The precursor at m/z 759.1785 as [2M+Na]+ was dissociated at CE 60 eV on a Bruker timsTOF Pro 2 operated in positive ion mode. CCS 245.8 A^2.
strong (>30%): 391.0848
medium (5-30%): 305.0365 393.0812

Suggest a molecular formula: C18H16N4O3S. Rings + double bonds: 13.
